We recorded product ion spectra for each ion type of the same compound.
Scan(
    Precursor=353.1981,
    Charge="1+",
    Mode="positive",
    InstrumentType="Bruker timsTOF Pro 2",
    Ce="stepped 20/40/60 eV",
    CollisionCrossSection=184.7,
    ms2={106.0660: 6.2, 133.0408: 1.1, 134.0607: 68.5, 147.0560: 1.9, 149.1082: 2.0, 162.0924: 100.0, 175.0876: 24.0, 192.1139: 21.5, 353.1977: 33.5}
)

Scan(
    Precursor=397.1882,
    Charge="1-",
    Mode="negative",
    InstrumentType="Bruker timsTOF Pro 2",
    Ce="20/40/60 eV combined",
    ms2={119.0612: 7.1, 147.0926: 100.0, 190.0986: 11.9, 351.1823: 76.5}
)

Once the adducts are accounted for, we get 352.1908 from 353.1981 as [M+H]+; 352.1900 from 397.1882 as [M+HCOO]-.
FORMULA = C20H24N4O2
FRAGMENTS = from the [M+H]+ precursor, 192.1139 C10H14N3O+; 175.0876 C10H11N2O+; 162.0924 C10H12NO+; 134.0607 C8H8NO+; 106.0660 C7H8N+
SMILES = O=C(Nc1cnc2c(c1)CCCC2)NC1CCCOC1c1ccncc1
